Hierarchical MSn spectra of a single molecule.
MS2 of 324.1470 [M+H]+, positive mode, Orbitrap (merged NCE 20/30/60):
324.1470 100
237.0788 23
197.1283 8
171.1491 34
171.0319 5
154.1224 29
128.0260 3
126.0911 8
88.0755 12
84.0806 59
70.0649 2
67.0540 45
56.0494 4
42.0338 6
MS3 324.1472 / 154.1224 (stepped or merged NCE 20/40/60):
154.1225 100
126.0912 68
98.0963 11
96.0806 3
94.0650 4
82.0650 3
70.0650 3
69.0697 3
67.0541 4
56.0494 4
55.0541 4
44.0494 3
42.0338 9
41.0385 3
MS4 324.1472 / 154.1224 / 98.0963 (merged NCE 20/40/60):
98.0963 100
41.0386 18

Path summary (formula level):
C16H23ClN3O2+, minus C7H7ClN2O gives C9H16NO+, minus C3H4O gives C6H12N+
formula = C16H22ClN3O2
smiles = O=C(NCC1(N2CCOCC2)CCC1)Nc1ccccc1Cl
